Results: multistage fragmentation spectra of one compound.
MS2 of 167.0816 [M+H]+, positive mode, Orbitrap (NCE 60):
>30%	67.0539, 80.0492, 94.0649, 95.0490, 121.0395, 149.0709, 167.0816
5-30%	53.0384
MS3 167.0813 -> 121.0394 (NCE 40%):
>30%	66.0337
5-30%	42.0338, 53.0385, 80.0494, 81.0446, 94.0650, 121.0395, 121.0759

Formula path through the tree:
C8H11N2O2+ -(C2H6O)-> C6H5N2O+
1. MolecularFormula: C8H10N2O2
2. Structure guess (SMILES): O=C(O)c1n[nH]c2c1CCCC2
3. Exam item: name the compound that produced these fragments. 4,5,6,7-Tetrahydro-1H-indazole-3-carboxylic acid
